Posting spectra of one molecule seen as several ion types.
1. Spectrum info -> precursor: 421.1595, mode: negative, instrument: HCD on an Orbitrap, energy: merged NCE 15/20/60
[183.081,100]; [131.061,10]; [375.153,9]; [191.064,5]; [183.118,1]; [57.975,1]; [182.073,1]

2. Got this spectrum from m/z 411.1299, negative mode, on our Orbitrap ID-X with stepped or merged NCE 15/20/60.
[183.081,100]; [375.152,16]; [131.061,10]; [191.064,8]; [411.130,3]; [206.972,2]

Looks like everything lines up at 376.1613 from 421.1595 as [M+HCOO]-, 376.1605 from 411.1299 as [M+Cl]- neutral.
Formula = C23H24N2OS
Fragments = from the [M+Cl]- precursor, 375.152 C23H23N2OS-, 183.081 C13H11O-, 131.061 C8H7N2-
Smiles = Cc1ccccc1NC(S)=NCCOc1ccccc1Cc1ccccc1
